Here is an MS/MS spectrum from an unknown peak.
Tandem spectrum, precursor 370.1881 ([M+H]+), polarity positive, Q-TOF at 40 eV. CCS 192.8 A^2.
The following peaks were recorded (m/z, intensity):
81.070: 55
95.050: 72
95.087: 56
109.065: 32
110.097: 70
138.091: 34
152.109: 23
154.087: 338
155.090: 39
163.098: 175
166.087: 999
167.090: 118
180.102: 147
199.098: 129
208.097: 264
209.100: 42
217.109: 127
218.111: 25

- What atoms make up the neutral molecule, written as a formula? C19H23N5O3
- What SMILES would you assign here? Cc1nn(C)c2ncc(NC(=O)CCN3C(=O)C4CCCCC4C3=O)cc12
